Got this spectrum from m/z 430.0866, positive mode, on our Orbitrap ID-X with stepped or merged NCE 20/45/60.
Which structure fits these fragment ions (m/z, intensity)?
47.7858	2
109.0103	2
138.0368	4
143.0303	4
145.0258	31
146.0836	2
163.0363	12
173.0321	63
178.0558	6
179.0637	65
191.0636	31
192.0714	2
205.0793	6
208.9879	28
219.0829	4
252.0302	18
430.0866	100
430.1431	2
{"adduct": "[M+H]+", "precursor_ion": "C18H19F3N3O2S2+", "fragments": "191.0636 C10H11N2S+, 179.0637 C9H11N2S+, 145.0258 C7H4F3+", "formula": "C18H18F3N3O2S2", "smiles": "c1(-c2ccsc2)c(C)nn(CCNS(=O)(=O)c2cccc(C(F)(F)F)c2)c1C"}
